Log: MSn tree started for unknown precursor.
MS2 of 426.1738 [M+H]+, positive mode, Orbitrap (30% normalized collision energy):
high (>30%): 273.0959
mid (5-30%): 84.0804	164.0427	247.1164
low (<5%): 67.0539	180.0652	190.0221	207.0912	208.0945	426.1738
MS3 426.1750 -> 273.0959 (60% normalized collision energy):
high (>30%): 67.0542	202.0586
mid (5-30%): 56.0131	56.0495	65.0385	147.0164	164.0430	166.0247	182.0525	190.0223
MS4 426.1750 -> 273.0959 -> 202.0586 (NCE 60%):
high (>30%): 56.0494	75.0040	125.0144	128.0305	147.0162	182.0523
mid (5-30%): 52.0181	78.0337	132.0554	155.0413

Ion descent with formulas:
C19H23F3N5O3+ -(C8H11NO2)-> C11H12F3N4O+ -(C3H5NO)-> C8H7F3N3+
{"formula": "C19H22F3N5O3", "smiles": "COc1ccc(NC(=O)N2CCC(Nc3cc(C(F)(F)F)ncn3)CC2)cc1OC"}
